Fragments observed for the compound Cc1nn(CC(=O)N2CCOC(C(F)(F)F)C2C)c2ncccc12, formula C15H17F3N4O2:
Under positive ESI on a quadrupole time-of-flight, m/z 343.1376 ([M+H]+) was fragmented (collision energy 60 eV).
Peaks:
strong (>30%): 92.0503 146.0717 [C8H8N3+]
medium (5-30%): 91.0547 102.0343 117.0579 118.0542 119.0608 129.0452 [C8H5N2+]
Ion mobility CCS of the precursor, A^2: 175.1
